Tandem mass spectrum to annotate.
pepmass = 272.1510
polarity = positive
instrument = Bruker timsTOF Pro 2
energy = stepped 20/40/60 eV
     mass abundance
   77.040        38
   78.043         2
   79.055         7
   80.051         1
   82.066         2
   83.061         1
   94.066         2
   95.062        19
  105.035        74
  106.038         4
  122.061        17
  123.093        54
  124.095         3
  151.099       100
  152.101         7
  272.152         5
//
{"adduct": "[M+H]+", "formula": "C14H17N5O", "smiles": "Cn1nnc(C2(NC(=O)c3ccccc3)CCCC2)n1"}
